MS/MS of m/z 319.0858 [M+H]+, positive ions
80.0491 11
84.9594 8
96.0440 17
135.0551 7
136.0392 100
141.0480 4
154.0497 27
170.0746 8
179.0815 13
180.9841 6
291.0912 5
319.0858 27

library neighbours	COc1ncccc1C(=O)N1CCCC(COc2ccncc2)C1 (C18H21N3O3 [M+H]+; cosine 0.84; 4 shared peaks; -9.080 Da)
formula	C14H14N4O3S
groups	amide; lactam; methoxy; pyridine; piperazine; thiazole
smiles	COc1ncccc1C(=O)N1CCN(c2nccs2)C(=O)C1
name	4-(2-methoxypyridine-3-carbonyl)-1-(1,3-thiazol-2-yl)piperazin-2-one
instrument	Orbitrap ID-X
collision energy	merged NCE 20/30/60
